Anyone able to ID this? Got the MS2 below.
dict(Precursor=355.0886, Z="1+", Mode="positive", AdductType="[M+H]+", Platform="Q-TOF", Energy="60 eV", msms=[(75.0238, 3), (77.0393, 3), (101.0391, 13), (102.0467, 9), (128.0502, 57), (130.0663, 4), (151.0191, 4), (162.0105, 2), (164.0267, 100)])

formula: C16H19ClN2O3S
smiles: CS(=O)(=O)CC1CCN(C(=O)Cn2ccc3ccc(Cl)cc32)C1
